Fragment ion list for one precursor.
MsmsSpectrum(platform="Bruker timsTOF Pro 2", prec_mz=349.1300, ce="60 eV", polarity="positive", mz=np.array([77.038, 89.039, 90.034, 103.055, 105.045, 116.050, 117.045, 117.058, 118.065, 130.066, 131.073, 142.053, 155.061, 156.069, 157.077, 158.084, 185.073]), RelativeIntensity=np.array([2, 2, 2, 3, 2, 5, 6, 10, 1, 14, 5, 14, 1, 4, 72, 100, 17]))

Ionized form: [M+H]+. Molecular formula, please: C19H16N4O3. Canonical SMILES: [O-][N+](=O)c1ccc2c(c1)N(C(=O)c1ccc3nc(C)c(C)nc3c1)CC2.
